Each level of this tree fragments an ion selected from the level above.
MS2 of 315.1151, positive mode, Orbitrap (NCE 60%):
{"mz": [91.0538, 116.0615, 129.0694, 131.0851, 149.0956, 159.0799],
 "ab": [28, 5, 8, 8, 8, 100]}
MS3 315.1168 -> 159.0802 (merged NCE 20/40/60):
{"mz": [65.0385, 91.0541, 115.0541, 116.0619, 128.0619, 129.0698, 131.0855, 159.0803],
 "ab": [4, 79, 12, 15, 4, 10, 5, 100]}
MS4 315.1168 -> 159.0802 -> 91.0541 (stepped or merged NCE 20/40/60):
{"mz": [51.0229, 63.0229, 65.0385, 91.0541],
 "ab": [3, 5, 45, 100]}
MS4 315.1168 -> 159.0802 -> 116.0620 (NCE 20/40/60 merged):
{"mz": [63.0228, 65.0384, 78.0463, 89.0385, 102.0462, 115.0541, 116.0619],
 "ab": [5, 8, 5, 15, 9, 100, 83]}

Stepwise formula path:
C17H19N2O2S+ -(C6H8N2OS)-> C11H11O+ -(C4H4O)-> C7H7+
C17H19N2O2S+ -(C6H8N2OS)-> C11H11O+ -(C2H3O)-> C9H8+
1. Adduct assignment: [M+H]+
2. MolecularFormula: C17H18N2O2S
3. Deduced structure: C1CCc2ccc(C(=O)Nc3nc(C)c(C(C)=O)s3)cc2C1
